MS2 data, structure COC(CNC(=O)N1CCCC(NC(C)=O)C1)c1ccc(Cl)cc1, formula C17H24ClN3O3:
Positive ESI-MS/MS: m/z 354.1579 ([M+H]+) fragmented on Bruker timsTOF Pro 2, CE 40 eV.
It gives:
82.0656|0.02 C5H8N+; 84.0814|0.37 C5H10N+; 100.0761|0.03 C5H10NO+; 110.0603|0.03 C6H8NO+
126.0919|0.16 C7H12NO+; 127.0872|0.71 C6H11N2O+; 128.0711|0.04 C6H10NO2+; 143.1185|0.05 C7H15N2O+
169.0976|1.00 C8H13N2O2+
Ion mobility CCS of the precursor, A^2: 178.8
